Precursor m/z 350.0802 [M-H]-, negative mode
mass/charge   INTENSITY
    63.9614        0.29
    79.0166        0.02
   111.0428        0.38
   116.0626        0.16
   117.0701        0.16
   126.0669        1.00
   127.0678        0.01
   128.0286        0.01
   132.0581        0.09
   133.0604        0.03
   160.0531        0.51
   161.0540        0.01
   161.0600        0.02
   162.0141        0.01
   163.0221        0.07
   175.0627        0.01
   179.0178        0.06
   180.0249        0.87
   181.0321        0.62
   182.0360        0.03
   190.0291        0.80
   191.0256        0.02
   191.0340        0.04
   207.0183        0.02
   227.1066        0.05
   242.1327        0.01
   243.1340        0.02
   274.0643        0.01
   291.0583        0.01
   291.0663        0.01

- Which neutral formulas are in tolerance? C15H17N3O5S (-4.0 ppm), C11H13F4N7S (-4.1 ppm), C9H15F2N9S2 (+4.2 ppm), C23H13NO3 (-5.9 ppm); 105 CHNOPSFCl formulas within 10 ppm
- Best-fit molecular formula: C15H17N3O5S
- MS2 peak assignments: 190.0291 C5H8N3O3S-; 181.0321 C9H9O2S-; 126.0669 C5H8N3O-
- Precursor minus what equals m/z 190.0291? C10H8O2
- Which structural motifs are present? carboxylic acid, methoxy, sulfonamide, benzene ring, pyrazole
- Common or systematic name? 7-[(3-methoxy-1-methyl-1H-pyrazol-4-yl)sulfamoyl]-2,3-dihydro-1H-indene-5-carboxylic acid
- Predicted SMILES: COc1nn(C)cc1NS(=O)(=O)c1cc(C(=O)O)cc2c1CCC2
- MS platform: Bruker timsTOF Pro 2
- Which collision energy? 40 eV
- Collision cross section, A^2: 185.4
